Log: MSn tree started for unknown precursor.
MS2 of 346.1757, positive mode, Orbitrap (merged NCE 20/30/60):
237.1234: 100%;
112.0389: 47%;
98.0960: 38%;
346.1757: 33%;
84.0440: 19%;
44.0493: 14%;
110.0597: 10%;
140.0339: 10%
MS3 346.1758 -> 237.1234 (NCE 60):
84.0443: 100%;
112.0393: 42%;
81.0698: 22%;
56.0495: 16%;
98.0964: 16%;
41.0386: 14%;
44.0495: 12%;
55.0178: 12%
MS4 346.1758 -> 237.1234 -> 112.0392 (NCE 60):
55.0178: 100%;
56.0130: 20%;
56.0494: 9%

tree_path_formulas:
C18H24N3O4+ -(C6H7NO)-> C12H17N2O3+ -(C7H11NO)-> C5H6NO2+
1. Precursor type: [M+H]+
2. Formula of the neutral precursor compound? C18H23N3O4
3. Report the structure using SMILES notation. Cc1cc(OCC2CCCN(C(=O)CN3C(=O)CCC3=O)C2)ccn1
